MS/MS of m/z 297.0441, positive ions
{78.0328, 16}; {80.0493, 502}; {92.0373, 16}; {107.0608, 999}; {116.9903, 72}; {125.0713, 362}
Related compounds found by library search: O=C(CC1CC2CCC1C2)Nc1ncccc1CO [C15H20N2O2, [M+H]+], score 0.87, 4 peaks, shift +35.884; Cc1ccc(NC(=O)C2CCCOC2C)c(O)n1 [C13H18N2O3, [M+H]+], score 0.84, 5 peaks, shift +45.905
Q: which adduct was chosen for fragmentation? [M+H]+
Identify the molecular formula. C13H10ClFN2O3
MS2 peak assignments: 125.0713 C6H9N2O+; 116.9903 C5H3ClF+; 107.0608 C6H7N2+; 80.0493 C5H6N+
What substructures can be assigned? amide, phenol, benzene ring, pyridine, aryl fluoride, aryl chloride
Elucidated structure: c1[nH]c(=O)c(C)cc1NC(=O)c1cc(F)cc(Cl)c1O
What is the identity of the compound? 3-chloro-5-fluoro-2-hydroxy-N-(5-methyl-6-oxo-1,6-dihydropyridin-3-yl)benzamide
Instrument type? Bruker timsTOF Pro 2
Which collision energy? 60 eV
Collision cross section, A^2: 165.5
